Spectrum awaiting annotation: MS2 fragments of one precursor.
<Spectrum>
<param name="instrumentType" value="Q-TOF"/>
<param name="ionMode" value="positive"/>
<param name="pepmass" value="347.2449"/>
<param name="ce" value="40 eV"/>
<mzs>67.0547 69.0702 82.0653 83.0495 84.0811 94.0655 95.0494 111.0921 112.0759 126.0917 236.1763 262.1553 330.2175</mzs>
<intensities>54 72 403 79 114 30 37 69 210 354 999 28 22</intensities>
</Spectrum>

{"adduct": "[M+H]+", "formula": "C19H30N4O2", "smiles": "NC1CCCC1C(=O)N1CCC(Cc2nc(C3CCCC3)no2)CC1"}
